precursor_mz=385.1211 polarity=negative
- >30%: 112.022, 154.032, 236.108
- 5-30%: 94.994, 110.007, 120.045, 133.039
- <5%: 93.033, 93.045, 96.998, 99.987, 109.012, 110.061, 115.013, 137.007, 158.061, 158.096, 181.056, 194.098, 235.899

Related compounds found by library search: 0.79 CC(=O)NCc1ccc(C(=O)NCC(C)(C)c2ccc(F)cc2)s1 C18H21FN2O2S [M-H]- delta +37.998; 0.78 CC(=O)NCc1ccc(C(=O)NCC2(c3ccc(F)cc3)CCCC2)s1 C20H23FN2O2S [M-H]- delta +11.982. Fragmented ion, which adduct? [M-H]-. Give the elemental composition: C20H22N2O4S. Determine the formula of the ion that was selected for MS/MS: C20H21N2O4S-. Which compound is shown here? 1-[5-(acetamidomethyl)thiophene-2-carbonyl]-4-phenylpiperidine-4-carboxylic acid. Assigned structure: CC(=O)NCc1ccc(C(=O)N2CCC(C(=O)O)(c3ccccc3)CC2)s1. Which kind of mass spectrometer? Bruker timsTOF Pro 2. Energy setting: 60 eV. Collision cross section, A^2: 205.7.
